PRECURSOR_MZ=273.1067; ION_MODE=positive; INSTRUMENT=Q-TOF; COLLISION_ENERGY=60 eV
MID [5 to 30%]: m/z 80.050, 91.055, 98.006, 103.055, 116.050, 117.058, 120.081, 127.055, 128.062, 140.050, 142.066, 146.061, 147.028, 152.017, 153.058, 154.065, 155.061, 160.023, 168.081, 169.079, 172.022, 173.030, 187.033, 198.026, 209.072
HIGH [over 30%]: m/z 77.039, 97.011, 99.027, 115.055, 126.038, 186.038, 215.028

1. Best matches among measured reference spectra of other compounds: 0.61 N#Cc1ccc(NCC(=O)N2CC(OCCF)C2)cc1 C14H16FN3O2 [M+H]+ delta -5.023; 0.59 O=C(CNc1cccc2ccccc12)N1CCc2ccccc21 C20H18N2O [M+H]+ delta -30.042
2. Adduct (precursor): [M+H-NH3]+
3. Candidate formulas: C10H22F2NO4P (+1.8 ppm), C15H19N3OS (+3.8 ppm), C12H15N7O2 (-9.5 ppm); 27 CHNOPSFCl formulas within 10 ppm
4. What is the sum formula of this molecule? C15H19N3OS
5. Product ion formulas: 215.028 C11H7N2OS+, 198.026 C11H6N2S+, 126.038 C6H8NS+, 120.081 C8H10N+, 117.058 C8H7N+, 97.011 C5H5S+, 91.055 C7H7+, 77.039 C6H5+
6. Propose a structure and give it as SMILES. Cc1cc(CN)cc(NC(=O)c2ncsc2C(C)C)c1
